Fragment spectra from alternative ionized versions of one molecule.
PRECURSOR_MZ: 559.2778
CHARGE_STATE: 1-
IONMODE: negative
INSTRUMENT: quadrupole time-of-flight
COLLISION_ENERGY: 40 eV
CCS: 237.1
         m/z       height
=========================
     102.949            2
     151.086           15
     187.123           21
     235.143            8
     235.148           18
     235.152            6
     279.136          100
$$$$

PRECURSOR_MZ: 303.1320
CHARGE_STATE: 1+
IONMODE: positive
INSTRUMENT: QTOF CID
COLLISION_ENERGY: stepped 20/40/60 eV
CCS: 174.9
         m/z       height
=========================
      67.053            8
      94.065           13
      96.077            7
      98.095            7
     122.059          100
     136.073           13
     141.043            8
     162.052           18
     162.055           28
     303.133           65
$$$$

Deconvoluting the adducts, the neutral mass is 280.1425 from 559.2778 as [2M-H]-; 280.1428 from 303.1320 as [M+Na]+.
Q: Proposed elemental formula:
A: C14H20N2O4
Q: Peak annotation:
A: from the [M+Na]+ precursor, 162.055 C9H8NO2+; 162.052 C7H9NNaO2+; 136.073 C6H11NNaO+; 122.059 C7H8NO+; 94.065 C6H8N+
Q: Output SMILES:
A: Cc1ccc(C(=O)N(CC(=O)O)C2CCOCC2)n1C
